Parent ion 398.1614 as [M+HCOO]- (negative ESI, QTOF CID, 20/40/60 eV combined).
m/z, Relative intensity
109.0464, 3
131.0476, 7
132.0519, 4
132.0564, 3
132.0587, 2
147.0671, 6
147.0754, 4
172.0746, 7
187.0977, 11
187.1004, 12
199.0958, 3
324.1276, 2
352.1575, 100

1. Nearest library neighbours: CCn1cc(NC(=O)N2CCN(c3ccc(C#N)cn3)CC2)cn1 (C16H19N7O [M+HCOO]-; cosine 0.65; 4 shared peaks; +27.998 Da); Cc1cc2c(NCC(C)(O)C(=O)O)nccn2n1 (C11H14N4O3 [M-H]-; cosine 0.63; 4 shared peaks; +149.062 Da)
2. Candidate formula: C19H20FN5O
3. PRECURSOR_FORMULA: C20H21FN5O3-
4. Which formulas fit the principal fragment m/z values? 352.1575 C19H19FN5O-, 187.0977 C10H11N4-, 147.0671 C7H7N4-, 132.0564 C7H6N3-
5. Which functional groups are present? amide; benzene ring; pyrrolidine; imidazole; aryl fluoride
6. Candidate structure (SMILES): Cc1cn2nc(NC3CCN(C(=O)c4ccc(F)c(C)c4)C3)ccc2n1
